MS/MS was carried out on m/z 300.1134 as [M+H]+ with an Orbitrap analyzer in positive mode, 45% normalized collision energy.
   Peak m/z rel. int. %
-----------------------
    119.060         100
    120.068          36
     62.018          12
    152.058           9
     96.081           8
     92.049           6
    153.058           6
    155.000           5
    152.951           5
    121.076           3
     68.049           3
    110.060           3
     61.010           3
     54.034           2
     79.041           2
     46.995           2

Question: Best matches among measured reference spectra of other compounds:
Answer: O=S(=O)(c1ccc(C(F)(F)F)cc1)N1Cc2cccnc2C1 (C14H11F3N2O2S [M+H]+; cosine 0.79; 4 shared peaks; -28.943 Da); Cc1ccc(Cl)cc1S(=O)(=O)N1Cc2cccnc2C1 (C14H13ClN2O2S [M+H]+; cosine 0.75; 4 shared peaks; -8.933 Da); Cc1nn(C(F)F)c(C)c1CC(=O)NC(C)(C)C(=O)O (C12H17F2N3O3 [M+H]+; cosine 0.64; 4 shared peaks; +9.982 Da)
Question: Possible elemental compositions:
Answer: C11H14F5N3O (+1.4 ppm), C16H14FN3O2 (-2.9 ppm), C11H17N5O3S (+3.1 ppm); 18 CHNOPSFCl formulas within 5 ppm
Question: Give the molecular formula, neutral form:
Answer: C16H14FN3O2
Question: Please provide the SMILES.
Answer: O=C(c1ccnc(C2CC2)n1)N1CCOc2cccc(F)c21
